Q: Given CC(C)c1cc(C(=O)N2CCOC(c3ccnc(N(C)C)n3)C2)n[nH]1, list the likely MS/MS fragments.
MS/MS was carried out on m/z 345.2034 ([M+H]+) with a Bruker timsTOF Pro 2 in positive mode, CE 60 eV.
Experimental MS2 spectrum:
94.0529; 10 (C5H6N2+) | 120.0557; 3 (C6H6N3+) | 121.0640; 4 | 122.0479; 22 | 136.0874; 36 (C7H10N3+) | 137.0711; 100 (C7H9N2O+) | 138.1027; 9 (C7H12N3+) | 166.0980; 4 (C8H12N3O+)
